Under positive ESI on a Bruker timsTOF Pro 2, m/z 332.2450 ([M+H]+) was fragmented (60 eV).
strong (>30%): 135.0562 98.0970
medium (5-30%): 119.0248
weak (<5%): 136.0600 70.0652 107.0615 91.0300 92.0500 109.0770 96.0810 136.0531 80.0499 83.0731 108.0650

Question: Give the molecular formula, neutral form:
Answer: C18H29N5O
Question: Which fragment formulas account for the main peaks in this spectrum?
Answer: 135.0562 C7H7N2O+, 119.0248 C6H3N2O+, 98.0970 C6H12N+
Question: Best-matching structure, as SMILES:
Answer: Cc1ccc(NC(=O)NC2CCN(C3CCN(C)CC3)CC2)cn1
